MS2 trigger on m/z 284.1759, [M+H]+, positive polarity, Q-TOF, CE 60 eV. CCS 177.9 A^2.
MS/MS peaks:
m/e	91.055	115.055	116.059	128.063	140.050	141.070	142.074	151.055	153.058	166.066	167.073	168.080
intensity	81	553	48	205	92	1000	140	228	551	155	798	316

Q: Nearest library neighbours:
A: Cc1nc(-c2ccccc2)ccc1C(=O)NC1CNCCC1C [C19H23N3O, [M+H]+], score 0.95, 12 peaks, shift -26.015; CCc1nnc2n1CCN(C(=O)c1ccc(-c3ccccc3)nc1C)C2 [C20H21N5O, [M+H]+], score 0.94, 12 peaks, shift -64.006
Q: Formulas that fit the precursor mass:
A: C9H23ClFN7 (-0.4 ppm), C17H21N3O (+0.6 ppm), C7H19F2N9O (+2.0 ppm), C11H23F2N3O3 (-7.5 ppm); 15 CHNOPSFCl formulas within 10 ppm
Q: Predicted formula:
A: C17H21N3O
Q: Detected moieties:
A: amide; primary amine; benzene ring; pyridine
Q: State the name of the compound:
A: N-(1-amino-2-methylpropan-2-yl)-2-methyl-6-phenylpyridine-3-carboxamide
Q: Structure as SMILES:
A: Cc1nc(-c2ccccc2)ccc1C(=O)NC(C)(C)CN
